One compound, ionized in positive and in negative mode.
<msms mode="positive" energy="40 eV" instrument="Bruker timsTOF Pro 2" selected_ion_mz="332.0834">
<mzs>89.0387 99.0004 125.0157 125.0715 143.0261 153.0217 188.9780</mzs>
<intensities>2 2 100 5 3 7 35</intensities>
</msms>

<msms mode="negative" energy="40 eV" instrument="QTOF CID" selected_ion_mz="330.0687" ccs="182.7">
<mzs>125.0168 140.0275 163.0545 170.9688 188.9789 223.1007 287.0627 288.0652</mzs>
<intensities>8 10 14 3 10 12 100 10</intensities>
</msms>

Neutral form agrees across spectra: 331.0761 from 332.0834 as [M+H]+, 331.0760 from 330.0687 as [M-H]-.
{"formula": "C13H18ClN3O3S", "fragments": "from the [M+H]+ precursor, 188.9780 C7H6ClO2S+; 125.0715 C6H9N2O+; 125.0157 C7H6Cl+", "smiles": "Cc1cc(Cl)ccc1S(=O)(=O)NCC1CCN(C(N)=O)C1"}
